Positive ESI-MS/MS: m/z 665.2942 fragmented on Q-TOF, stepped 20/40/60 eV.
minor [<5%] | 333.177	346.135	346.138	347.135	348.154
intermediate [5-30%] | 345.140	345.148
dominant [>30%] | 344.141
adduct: [2M+Na]+
formula: C16H23N3O2S
smiles: Cc1cc(C)n(C(C)CNS(=O)(=O)c2ccc(C)c(C)c2)n1
